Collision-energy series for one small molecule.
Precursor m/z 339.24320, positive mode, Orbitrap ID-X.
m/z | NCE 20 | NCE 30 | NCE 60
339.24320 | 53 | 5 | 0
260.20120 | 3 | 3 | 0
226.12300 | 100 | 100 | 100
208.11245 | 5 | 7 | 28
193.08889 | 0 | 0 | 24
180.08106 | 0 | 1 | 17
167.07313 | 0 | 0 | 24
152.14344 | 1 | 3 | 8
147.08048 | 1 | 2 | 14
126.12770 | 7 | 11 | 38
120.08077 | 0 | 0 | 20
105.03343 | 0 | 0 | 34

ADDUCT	[M+H]+
FORMULA	C22H30N2O
NAME	Pirmenol
SMILES	CC1CCCC(C)N1CCCC(O)(c1ccccc1)c1ccccn1
